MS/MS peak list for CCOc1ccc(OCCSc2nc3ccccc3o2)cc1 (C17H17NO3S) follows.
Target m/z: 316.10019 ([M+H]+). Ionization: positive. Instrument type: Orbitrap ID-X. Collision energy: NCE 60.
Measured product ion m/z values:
(65.03841, 10) (C5H5+), (79.05408, 11) (C6H7+), (81.03332, 7) (C5H5O+), (81.06968, 33) (C6H9+), (91.05404, 58) (C7H7+), (95.04898, 16) (C6H7O+), (109.02824, 30) (C6H5O2+), (109.06464, 14) (C7H9O+), (117.05710, 18), (119.04900, 9) (C8H7O+), (122.00574, 88) (C6H4NS+), (137.05962, 13) (C8H9O2+), (150.00069, 100) (C7H4NOS+), (152.01636, 15) (C7H6NOS+), (178.03215, 46) (C9H8NOS+)
